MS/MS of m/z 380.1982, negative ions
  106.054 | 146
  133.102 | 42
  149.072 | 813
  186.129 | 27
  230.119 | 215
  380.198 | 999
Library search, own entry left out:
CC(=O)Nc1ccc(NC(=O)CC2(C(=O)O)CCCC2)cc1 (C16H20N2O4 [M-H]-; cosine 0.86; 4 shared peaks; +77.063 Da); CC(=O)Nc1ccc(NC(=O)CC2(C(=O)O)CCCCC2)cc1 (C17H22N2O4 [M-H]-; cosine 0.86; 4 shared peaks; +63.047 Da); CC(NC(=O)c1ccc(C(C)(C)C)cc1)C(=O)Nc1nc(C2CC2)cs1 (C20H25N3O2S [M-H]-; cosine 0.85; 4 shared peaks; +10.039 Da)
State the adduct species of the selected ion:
[M-H]-
Neutral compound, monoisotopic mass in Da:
381.2052
Elemental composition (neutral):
C22H27N3O3
Major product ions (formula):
230.119 C14H16NO2-; 149.072 C8H9N2O-; 133.102 C10H13-; 106.054 C6H6N2-
List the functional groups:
amide, benzene ring
In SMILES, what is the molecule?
c1(C(=O)NC(C)C(=O)Nc2ccc(NC(C)=O)cc2)ccc(C(C)(C)C)cc1
Instrument:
Bruker timsTOF Pro 2
Which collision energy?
stepped 20/40/60 eV
Collision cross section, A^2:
212.9
